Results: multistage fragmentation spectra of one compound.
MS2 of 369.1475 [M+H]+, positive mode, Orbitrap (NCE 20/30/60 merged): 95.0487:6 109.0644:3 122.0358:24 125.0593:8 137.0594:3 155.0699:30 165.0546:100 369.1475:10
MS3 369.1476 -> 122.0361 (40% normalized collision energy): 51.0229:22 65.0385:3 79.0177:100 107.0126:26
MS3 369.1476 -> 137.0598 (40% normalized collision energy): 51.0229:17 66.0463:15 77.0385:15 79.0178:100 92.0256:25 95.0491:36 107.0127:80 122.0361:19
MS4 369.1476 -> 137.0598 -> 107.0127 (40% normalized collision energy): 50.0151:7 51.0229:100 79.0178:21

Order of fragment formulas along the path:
C17H25N2O5S+ -(C10H19N2O3S)-> C7H6O2+
C17H25N2O5S+ -(C9H16N2O3S)-> C8H9O2+ -(C2H6)-> C6H3O2+
Formula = C17H24N2O5S
Smiles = N1(C(=O)c2cc(OC)cc(OC)c2)CCN(C2CCS(=O)(=O)C2)CC1
